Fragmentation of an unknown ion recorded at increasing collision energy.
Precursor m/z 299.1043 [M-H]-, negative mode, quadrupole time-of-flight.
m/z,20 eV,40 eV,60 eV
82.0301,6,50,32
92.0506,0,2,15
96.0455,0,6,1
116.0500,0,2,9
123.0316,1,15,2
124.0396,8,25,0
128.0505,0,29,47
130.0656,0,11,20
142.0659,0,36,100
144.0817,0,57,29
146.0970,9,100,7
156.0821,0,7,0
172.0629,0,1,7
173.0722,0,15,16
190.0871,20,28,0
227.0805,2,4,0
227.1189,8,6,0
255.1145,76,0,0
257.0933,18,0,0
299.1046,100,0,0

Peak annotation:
257.0933 C14H13N2O3-; 255.1145 C15H15N2O2-; 190.0871 C11H12NO2-; 146.0970 C10H12N-; 144.0817 C10H10N-; 128.0505 C9H6N-; 124.0396 C6H6NO2-; 123.0316 C6H5NO2-
Molecular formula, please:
C16H16N2O4
2D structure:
Cc1ocnc1C(=O)N1CCC(CC(=O)O)c2ccccc21
